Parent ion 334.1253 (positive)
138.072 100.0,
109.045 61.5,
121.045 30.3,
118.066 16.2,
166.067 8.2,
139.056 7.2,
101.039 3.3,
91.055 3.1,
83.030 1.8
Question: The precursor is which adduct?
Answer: [M+H]+
Question: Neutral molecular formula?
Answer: C18H17F2NO3
Question: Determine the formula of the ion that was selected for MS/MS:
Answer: C18H18F2NO3+
Question: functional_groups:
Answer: ester; amide; methoxy; benzene ring; aryl fluoride
Question: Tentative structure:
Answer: COC(=O)C(CNC(=O)Cc1cccc(F)c1)c1ccc(F)cc1
Question: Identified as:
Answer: methyl 2-(4-fluorophenyl)-3-[2-(3-fluorophenyl)acetamido]propanoate
Question: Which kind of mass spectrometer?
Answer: Bruker timsTOF Pro 2
Question: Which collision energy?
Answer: 40 eV
Question: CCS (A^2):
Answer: 170.0
